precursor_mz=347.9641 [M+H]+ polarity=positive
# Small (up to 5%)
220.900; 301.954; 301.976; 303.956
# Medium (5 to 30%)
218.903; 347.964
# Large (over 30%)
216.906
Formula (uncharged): C12H11BrClNO4. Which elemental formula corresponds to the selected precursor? C12H12BrClNO4+. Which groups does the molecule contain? carboxylic acid, amide, benzene ring, morpholine, aryl chloride, aryl bromide. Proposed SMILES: C1CN(C(=O)c2ccc(Br)cc2Cl)CC(C(=O)O)O1. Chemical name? 4-(4-bromo-2-chlorobenzoyl)morpholine-2-carboxylic acid. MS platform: Bruker timsTOF Pro 2. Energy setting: 20 eV. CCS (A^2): 163.3.
